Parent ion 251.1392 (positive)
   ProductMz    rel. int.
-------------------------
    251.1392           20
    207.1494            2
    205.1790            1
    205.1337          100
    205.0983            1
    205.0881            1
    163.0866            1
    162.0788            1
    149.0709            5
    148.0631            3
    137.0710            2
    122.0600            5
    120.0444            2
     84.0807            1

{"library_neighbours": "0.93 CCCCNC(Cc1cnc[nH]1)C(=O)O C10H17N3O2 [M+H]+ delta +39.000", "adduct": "[M+H]+", "candidate_formulas": "C13H18N2O3 (+0.7 ppm), C11H20F2N2S (+1.6 ppm), C10H19FN2O4 (-3.8 ppm), C8H19ClN6O (+4.1 ppm), C7H19N6O2P (+4.8 ppm)", "formula": "C13H18N2O3", "fragments": "205.1337 C12H17N2O+, 149.0709 C8H9N2O+, 122.0600 C7H8NO+", "groups": "carboxylic acid; amide; pyridine", "smiles": "Cc1cncc(C(=O)NC(CC(C)C)C(=O)O)c1", "instrument": "Orbitrap ID-X", "collision_energy": "NCE 30%"}
